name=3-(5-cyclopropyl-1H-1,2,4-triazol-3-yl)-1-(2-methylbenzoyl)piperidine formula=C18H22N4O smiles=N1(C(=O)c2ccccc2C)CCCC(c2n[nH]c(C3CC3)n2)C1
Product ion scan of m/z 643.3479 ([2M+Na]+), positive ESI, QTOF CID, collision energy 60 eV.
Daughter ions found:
strong (>30%): 333.168 [C18H22N4NaO+]
medium (5-30%): 230.083 135.079 101.041
